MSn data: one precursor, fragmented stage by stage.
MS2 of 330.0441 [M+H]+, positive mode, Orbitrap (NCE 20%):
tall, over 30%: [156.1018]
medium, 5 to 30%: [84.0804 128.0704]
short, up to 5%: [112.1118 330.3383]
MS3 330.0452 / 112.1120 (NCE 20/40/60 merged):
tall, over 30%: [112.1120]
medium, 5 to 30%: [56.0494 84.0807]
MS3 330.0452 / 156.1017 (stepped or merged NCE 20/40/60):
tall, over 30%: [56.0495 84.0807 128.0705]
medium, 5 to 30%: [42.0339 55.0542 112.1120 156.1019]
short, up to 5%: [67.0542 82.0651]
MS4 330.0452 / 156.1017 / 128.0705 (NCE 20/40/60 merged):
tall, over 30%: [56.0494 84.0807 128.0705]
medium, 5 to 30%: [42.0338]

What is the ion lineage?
C12H17BrN3O3+, minus C5H3BrN2O3 gives C7H14N+
C12H17BrN3O3+, minus C4H3BrN2O gives C8H14NO2+, minus C2H4 gives C6H10NO2+
{"formula": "C12H16BrN3O3", "smiles": "CCOC(=O)N1CCCC(Oc2ncc(Br)cn2)C1"}
